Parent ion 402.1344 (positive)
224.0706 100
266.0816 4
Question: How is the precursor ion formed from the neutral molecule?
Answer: [M+H]+
Question: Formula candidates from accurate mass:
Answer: C17H16F5N5O (-0.9 ppm), C24H19NO5 (+2.0 ppm), C12H19F4N7O2S (+3.5 ppm), C16H23N3O7S (+3.6 ppm), C19H20ClN5O3 (+4.1 ppm); 71 CHNOPSFCl formulas within 5 ppm
Question: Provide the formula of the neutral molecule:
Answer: C24H19NO5
Question: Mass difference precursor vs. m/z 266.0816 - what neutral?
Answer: C8H8O2
Question: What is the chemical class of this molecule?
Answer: Phenol esters
Question: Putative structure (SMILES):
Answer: CC(=O)Oc1ccc(C2(c3ccc(OC(C)=O)cc3)C(=O)Nc3ccccc32)cc1
Question: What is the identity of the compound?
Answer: Oxyphenisatin acetate
Question: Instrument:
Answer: Orbitrap ID-X
Question: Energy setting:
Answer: NCE 20%
